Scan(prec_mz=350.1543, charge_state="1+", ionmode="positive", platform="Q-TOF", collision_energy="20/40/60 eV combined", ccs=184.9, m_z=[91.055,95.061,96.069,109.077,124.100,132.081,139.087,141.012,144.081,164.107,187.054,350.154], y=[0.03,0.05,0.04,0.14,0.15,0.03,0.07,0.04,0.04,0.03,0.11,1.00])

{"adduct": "[M+H]+", "neutral_mass": "349.1460", "precursor_ion": "C17H24N3O3S+", "fragments": "144.081 C10H10N+, 124.100 C7H12N2+, 109.077 C6H9N2+, 96.069 C5H8N2+, 95.061 C5H7N2+", "diagnostic_ions": "91.055 = benzyl/tropylium", "formula": "C17H23N3O3S", "rdbe": "8", "groups": "sulfonamide, benzene ring, morpholine, pyrazole", "smiles": "CCn1nc(C)c(S(=O)(=O)N2CCOC(c3ccccc3)C2)c1C", "name": "4-[(1-ethyl-3,5-dimethyl-1H-pyrazol-4-yl)sulfonyl]-2-phenylmorpholine"}
